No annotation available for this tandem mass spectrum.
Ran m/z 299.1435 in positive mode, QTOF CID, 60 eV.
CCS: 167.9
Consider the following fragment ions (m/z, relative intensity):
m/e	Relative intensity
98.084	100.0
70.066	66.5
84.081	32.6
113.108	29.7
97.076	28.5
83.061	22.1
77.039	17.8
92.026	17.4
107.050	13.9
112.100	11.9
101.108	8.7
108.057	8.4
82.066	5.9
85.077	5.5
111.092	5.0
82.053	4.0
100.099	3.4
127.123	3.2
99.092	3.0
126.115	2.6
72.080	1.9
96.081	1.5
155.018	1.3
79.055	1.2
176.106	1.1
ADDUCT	[M+H]+
NEUTRAL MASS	298.1351
PRECURSOR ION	C14H23N2O3S+
FRAGMENTS	113.108 C6H13N2+; 98.084 C5H10N2+; 97.076 C5H9N2+; 92.026 C6H4O+; 84.081 C5H10N+; 83.061 C4H7N2+; 77.039 C6H5+; 70.066 C4H8N+
DIAGNOSTIC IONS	77.039 = phenyl
FORMULA	C14H22N2O3S
RDBE	5
GROUPS	methoxy; tertiary amine; benzene ring; piperazine
SMILES	COc1cccc(S(=O)(=O)CCN2CCN(C)CC2)c1
NAME	1-[2-(3-methoxybenzenesulfonyl)ethyl]-4-methylpiperazine
